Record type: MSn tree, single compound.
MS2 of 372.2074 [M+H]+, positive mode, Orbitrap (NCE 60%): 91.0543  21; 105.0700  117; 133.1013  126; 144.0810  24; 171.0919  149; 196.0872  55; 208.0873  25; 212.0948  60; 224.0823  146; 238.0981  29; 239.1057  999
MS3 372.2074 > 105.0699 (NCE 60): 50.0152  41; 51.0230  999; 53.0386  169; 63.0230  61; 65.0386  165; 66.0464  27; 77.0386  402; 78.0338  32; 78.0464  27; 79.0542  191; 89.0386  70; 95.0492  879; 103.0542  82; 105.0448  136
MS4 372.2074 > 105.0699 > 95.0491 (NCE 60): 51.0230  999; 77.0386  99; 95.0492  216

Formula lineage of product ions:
C24H26N3O+ -(C16H17N3O)-> C8H9+
Which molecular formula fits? C24H25N3O. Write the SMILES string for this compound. COc1ccc(-n2cnc3cc(NCc4ccc(C(C)C)cc4)ccc32)cc1.
